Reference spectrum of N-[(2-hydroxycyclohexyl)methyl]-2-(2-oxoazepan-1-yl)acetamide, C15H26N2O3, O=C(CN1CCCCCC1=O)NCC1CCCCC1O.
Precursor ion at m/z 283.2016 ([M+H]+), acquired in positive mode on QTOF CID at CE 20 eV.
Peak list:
**+++ (> 30 %)** 154.087 [C8H12NO2+]
**++ (5–30 %)** 265.190 [C15H25N2O2+],126.092 [C7H12NO+],112.112 [C7H14N+]
**+ (≤ 5 %)** 283.205,172.097,98.096 [C6H12N+],95.087 [C7H11+]
CCS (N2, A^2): 169.6
